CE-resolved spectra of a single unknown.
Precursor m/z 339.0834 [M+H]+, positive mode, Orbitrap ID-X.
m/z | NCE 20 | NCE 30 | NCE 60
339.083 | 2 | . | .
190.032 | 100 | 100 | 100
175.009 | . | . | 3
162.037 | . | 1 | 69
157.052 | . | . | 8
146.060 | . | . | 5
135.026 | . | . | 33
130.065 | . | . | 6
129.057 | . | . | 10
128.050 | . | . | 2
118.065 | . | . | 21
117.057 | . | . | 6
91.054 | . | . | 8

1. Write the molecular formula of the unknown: C15H18N2O3S2
2. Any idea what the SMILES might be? Cc1ccc(-c2c[nH]cc2C(=O)N2CCC(S(C)(=O)=O)C2)s1
